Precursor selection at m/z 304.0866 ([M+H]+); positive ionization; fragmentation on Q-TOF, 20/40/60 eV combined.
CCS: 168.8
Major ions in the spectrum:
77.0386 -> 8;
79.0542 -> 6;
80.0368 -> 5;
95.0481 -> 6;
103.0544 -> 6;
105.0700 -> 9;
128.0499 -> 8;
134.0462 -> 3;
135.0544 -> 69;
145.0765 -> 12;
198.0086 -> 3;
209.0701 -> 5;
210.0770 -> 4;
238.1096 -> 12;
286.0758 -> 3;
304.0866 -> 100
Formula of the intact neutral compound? C13H13N5O2S. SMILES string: CCc1ccc(S(=O)(=O)Nc2nc3ncccn3n2)cc1. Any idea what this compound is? 4-ethyl-N-{[1,2,4]triazolo[1,5-a]pyrimidin-2-yl}benzene-1-sulfonamide.
